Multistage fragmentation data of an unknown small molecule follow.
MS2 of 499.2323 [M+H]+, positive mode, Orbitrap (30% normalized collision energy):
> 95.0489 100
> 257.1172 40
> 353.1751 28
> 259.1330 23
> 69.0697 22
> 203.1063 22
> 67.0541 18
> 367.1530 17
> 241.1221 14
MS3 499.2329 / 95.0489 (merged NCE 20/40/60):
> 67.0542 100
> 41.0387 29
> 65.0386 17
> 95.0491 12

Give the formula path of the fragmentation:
C28H35O8+, minus C22H28O7 gives C6H7O+
Write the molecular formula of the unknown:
C28H34O8
Predicted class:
Dihydrofurans
Structure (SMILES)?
CC=CC=CC(O)=C1C(=O)C2(C)C(=O)C(C)(O)C1C(C1(C)OC(=O)C(C)=C1O)C2C(=O)CCC=CC
What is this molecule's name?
Dihydrotrichotetronine
